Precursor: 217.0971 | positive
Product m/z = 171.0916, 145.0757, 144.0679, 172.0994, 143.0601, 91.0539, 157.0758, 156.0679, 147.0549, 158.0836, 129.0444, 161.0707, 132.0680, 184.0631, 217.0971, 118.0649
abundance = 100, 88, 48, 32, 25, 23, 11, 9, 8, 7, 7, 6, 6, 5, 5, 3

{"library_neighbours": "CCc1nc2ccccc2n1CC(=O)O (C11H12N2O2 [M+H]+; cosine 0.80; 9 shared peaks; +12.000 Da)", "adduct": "[M+H]+", "candidate_formulas": "C12H12N2O2 (-0.3 ppm), C9H16ClF3 (+2.6 ppm), C7H13ClN6 (+3.7 ppm), C7H15F3N2S (-4.5 ppm)", "formula": "C12H12N2O2", "fragments": "172.0994 C11H12N2+; 171.0916 C11H11N2+; 158.0836 C10H10N2+; 157.0758 C10H9N2+; 156.0679 C10H8N2+; 145.0757 C9H9N2+; 144.0679 C9H8N2+; 143.0601 C9H7N2+", "smiles": "CC(Cc1cnc2ccccc2n1)C(=O)O", "instrument": "Orbitrap ID-X", "collision_energy": "NCE 45%"}
